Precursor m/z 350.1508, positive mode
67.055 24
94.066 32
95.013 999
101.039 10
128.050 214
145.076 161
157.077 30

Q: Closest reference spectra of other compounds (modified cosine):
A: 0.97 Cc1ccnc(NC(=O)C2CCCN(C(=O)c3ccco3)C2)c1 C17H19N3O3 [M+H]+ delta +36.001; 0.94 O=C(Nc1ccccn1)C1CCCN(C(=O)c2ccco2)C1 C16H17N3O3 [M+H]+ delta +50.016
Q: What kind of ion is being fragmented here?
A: [M+H]+
Q: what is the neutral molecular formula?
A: C20H19N3O3
Q: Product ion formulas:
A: 157.077 C10H9N2+; 145.076 C9H9N2+; 128.050 C9H6N+; 95.013 C5H3O2+; 94.066 C6H8N+
Q: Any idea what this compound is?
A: 1-(furan-2-carbonyl)-N-(quinolin-2-yl)piperidine-3-carboxamide
Q: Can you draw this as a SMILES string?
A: N1(C(=O)c2ccco2)CCCC(C(=O)Nc2ccc3ccccc3n2)C1
Q: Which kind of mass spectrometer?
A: Bruker timsTOF Pro 2
Q: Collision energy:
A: 60 eV
Q: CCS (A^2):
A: 181.1
